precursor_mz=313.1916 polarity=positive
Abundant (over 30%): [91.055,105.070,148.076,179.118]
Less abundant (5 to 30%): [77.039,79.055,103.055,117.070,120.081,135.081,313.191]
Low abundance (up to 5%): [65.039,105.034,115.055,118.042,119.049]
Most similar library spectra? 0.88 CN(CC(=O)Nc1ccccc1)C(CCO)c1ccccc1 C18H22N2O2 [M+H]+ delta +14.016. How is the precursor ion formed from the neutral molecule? [M+H]+. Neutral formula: C19H24N2O2. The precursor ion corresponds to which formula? C19H25N2O2+. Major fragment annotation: 179.118 C10H15N2O+, 105.070 C8H9+, 91.055 C7H7+. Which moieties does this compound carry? amide; alcohol; tertiary amine; benzene ring. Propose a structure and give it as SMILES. CNC(=O)c1ccc(CN(C)C(CCO)c2ccccc2)cc1. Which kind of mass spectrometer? Bruker timsTOF Pro 2. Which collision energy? 20/40/60 eV combined. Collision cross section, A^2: 181.2.
